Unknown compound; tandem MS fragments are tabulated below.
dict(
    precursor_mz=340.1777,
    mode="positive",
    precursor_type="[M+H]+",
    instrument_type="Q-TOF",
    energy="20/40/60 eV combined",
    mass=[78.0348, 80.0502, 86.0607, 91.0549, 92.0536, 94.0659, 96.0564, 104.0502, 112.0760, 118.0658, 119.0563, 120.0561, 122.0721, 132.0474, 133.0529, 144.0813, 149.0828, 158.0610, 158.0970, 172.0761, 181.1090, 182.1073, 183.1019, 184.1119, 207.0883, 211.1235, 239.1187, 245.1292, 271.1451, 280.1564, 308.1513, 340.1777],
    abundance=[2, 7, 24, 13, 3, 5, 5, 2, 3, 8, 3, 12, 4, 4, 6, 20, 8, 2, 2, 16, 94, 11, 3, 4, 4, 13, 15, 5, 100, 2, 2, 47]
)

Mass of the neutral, [M+H]+ basis: 340.1777 - 1.0073 = 339.1704 Da
Candidate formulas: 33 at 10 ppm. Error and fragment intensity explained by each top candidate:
C15H22FN5O3 -0.7 ppm, 92%
C18H21N5O2 +2.6 ppm, 98%
C15H25N5O2S -7.3 ppm, 93%
Formula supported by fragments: C18H21N5O2, +2.6 ppm, RDBE 11.
Interpretation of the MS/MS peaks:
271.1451 C16H19N2O2+, loss of C2H3N3
181.1090 C8H13N4O+, loss of C10H9NO
172.0761 C11H10NO+, loss of C7H12N4O
144.0813 C10H10N+, loss of C8H12N4O2
86.0607 C4H8NO+, loss of C14H14N4O
Observed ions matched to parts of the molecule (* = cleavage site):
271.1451 *C1CC(OC)CN1Cc1cc(-c2ccc(C)cc2)no1
181.1090 *CN1CC(OC)CC1c1ncn[nH]1
172.0761 *Cc1cc(-c2ccc(C)cc2)no1
So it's COC1CC(c2ncn[nH]2)N(Cc2cc(-c3ccc(C)cc3)no2)C1, which fits C18H21N5O2.
